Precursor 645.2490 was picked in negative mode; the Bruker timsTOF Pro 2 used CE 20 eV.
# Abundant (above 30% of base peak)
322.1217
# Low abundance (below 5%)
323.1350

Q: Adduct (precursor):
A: [2M-H]-
Q: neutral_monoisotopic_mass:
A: 323.1288
Q: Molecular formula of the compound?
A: C17H22ClNO3
Q: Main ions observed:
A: 322.1217 C17H21ClNO3-
